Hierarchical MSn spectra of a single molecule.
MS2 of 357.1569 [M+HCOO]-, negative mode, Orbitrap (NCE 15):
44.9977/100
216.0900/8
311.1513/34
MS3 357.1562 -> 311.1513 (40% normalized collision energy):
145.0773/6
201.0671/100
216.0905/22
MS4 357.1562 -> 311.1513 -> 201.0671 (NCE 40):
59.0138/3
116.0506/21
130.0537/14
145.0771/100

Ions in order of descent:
C18H21N4O4- -(CH2O2)-> C17H19N4O2- -(C6H10N2)-> C11H9N2O2-
Which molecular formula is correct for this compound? C17H20N4O2
Molecular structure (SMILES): c1ncn(C)c1COc1c(NC(C)=O)c2cccc(C)c2n1C
